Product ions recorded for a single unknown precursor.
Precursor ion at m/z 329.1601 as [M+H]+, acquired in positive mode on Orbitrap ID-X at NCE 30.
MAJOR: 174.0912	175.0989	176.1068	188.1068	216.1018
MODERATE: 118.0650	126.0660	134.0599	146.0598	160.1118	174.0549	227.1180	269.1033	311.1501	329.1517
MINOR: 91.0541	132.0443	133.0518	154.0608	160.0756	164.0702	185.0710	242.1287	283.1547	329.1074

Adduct [M+H]+ -> M = 329.1601 - 1.0073 = 328.1528 Da
The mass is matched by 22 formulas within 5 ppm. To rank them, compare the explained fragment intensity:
C17H20N4O3 -2.2 ppm, 100%
C11H21N8O2P +1.0 ppm, 95%
C12H21ClN8O +0.4 ppm, 93%
C10H17FN10O2 +2.5 ppm, 92%
C9H22ClFN8O2 -3.1 ppm, 79%
Best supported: C17H20N4O3, mass error -2.2 ppm, RDBE 10.
Main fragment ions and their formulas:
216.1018 C13H14NO2+, loss of C4H7N3O
188.1068 C12H14NO+, loss of C5H7N3O2
176.1068 C11H14NO+, loss of C6H7N3O2
174.0912 C11H12NO+, loss of C6H9N3O2
146.0598 C9H8NO+, loss of C8H13N3O2
126.0660 C5H8N3O+, loss of C12H13NO2
118.0650 C8H8N+, loss of C9H13N3O3
Solution: 2-[(1-isopropyl-1H-indol-4-yl)oxy]-N-[(3-methyl-1,2,4-oxadiazol-5-yl)methyl]acetamide (C17H20N4O3), SMILES n1c(C)noc1CNC(=O)COc1cccc2c1ccn2C(C)C.
